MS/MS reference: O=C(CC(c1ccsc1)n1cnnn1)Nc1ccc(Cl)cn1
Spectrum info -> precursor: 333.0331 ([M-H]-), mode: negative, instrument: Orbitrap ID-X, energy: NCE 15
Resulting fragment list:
high: 333.0322 [C13H10ClN6OS-] / 127.0061 / 69.0201 [CHN4-]. mid: 169.0165. low: 305.0258.
